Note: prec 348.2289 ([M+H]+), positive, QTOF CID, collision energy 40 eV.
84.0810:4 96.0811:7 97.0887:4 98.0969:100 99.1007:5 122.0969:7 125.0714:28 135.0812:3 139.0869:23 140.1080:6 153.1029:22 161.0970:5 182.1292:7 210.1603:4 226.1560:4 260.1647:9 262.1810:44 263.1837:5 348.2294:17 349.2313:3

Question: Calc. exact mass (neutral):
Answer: 347.2209
Question: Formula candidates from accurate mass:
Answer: C19H29N3O3 (+2.1 ppm), C17H31F2N3S (+2.7 ppm), C14H30ClN7O (+4.6 ppm), C14H27F2N7O (-8.3 ppm); 20 CHNOPSFCl formulas within 10 ppm
Question: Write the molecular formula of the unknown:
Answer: C19H29N3O3
Question: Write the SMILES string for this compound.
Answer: CCc1ccc(OCC(O)CN2CCC(N3CCNC3=O)CC2)cc1
